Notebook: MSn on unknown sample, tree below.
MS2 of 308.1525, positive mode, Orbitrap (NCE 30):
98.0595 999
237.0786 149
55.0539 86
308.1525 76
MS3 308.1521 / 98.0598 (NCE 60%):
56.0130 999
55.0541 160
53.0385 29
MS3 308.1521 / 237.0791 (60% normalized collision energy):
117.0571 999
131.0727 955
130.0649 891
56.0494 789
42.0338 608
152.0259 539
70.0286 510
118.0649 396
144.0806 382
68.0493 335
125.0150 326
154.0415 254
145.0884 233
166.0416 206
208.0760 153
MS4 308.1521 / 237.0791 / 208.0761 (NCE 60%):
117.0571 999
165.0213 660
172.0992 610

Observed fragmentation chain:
C16H23ClN3O+, minus C11H15ClN2 gives C5H8NO+
C16H23ClN3O+, minus C4H9N gives C12H14ClN2O+, minus CHO gives C11H13ClN2+
adduct	[M+H]+
formula	C16H22ClN3O
smiles	Cc1ccc(Cl)cc1N1CCN(C(=O)N2CCCC2)CC1
name	1-(5-chloro-2-methylphenyl)-4-(1-pyrrolidinylcarbonyl)piperazine
